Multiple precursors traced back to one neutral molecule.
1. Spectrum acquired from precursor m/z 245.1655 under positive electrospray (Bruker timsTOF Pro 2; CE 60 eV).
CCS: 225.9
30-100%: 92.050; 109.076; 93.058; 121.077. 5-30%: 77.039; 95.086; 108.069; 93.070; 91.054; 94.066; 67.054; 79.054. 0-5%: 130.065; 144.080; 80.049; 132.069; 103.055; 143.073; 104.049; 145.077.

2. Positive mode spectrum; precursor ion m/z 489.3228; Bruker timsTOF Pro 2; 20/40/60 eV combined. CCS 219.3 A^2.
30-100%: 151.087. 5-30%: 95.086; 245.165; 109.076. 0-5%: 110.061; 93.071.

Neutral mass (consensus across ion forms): 244.1582 from 245.1655 as [M+H]+; 244.1578 from 489.3228 as [2M+H]+
FORMULA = C15H20N2O
FRAGMENTS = from the [2M+H]+ precursor, 245.165 C15H21N2O+; 151.087 C8H11N2O+; 109.076 C6H9N2+; 95.086 C7H11+
SMILES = CC(=O)Nc1cccc(NC2CCCC3CC32)c1
